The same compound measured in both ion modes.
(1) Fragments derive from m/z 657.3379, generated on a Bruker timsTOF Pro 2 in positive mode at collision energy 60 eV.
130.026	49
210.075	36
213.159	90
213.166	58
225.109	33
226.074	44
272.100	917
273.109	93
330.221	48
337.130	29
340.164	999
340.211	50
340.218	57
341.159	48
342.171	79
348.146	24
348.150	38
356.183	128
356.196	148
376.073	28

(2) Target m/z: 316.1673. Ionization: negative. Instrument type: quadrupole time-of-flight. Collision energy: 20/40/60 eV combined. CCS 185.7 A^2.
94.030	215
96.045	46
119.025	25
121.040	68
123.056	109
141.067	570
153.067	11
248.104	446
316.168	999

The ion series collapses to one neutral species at 317.1743 from 657.3379 as [2M+Na]+; 317.1746 from 316.1673 as [M-H]-.
Provide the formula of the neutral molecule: C17H23N3O3
Assign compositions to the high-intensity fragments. from the [M-H]- precursor, 248.104 C12H14N3O3-, 141.067 C6H9N2O2-, 123.056 C6H7N2O-, 121.040 C6H5N2O-, 94.030 C5H4NO-
Compound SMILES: n1cccc(CNC(=O)C2CCCC(=O)N2)c1OC1CCCC1
